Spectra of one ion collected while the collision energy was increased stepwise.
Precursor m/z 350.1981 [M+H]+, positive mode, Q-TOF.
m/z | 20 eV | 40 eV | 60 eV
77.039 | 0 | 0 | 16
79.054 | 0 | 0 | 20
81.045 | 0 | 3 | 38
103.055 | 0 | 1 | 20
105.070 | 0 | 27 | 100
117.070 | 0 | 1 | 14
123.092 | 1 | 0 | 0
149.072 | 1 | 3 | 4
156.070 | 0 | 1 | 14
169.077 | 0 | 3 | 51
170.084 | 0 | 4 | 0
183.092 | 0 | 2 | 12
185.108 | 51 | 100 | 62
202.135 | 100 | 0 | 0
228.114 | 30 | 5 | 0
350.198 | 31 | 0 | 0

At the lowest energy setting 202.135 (C12H16N3+) is the base peak; at the highest, 105.070 (C8H9+) is.
1. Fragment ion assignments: 228.114 C13H14N3O+; 202.135 C12H16N3+; 185.108 C12H13N2+; 183.092 C12H11N2+; 169.077 C11H9N2+; 105.070 C8H9+; 103.055 C8H7+; 81.045 C4H5N2+
2. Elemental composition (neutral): C20H23N5O
3. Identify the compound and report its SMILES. CC(NC(=O)NCc1nccn1CCc1ccccc1)c1ccncc1
